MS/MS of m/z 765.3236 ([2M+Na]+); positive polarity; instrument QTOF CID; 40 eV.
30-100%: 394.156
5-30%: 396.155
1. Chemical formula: C20H25N3O2S
2. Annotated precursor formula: C40H50N6NaO4S2+
